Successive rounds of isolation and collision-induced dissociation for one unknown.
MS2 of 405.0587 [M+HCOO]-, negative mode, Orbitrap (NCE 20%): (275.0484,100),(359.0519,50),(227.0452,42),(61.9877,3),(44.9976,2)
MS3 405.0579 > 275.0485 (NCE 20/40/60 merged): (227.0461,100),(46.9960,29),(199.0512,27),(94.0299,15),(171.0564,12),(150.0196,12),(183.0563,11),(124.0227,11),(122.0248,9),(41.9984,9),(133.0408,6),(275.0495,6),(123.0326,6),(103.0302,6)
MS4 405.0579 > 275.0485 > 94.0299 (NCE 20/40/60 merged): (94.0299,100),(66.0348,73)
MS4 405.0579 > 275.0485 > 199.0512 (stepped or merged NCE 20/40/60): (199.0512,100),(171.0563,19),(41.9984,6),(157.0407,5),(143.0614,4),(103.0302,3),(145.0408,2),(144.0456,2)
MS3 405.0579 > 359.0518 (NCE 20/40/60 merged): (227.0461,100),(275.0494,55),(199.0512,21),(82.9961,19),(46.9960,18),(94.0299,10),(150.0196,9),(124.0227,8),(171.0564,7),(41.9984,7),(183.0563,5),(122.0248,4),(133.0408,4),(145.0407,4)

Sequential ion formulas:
C18H17N2O5S2- -(C5H6O2S)-> C13H11N2O3S- -(C8H7NO2S)-> C5H4NO-
C18H17N2O5S2- -(C5H6O2S)-> C13H11N2O3S- -(C2H4OS)-> C11H7N2O2-
C18H17N2O5S2- -(CH2O2)-> C17H15N2O3S2-
Formula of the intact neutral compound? C17H16N2O3S2. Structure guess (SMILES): CSc1ncccc1C(=O)NCC(O)(c1ccoc1)c1cccs1.
